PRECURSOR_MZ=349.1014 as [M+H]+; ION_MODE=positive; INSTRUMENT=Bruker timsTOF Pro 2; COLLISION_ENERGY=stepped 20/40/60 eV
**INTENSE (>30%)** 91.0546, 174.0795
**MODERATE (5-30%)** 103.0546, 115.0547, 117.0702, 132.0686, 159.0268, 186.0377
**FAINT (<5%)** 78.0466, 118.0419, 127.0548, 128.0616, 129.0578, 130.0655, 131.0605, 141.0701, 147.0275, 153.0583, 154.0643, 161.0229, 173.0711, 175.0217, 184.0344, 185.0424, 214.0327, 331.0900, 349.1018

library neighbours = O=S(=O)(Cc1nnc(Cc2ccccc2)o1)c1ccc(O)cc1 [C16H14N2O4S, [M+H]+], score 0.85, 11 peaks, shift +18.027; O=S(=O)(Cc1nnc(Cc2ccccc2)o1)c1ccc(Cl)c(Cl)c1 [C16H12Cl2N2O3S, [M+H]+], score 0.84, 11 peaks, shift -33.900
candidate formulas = C18H21O3PS (-2.2 ppm), C20H16N2O2S (+2.5 ppm), C11H24O8S2 (+8.2 ppm); 111 CHNOPSFCl formulas within 10 ppm
formula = C20H16N2O2S
diagnostic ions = 91.0546 = benzyl/tropylium
groups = benzene ring
smiles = c1(Cc2ccccc2)nnc(CS(=O)c2ccc3ccccc3c2)o1
